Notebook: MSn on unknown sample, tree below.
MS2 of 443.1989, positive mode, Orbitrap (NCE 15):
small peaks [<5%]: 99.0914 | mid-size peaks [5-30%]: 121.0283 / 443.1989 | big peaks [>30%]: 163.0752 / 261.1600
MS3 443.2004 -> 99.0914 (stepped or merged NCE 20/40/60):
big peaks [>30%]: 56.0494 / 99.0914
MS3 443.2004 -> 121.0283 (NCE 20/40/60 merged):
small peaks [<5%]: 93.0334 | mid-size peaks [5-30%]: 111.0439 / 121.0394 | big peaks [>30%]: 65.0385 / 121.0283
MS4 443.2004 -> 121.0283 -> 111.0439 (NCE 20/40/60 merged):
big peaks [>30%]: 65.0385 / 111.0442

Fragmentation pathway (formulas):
C22H25F2N6O2+ -(C17H14F2N4O2)-> C5H11N2+
C22H25F2N6O2+ -(C15H20F2N6)-> C7H5O2+
Determine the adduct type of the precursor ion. [M+H]+. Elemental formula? C22H24F2N6O2. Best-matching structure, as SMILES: CC(C)Oc1ccc(C(=O)N2CCN(Cc3nnnn3-c3ccc(F)c(F)c3)CC2)cc1.
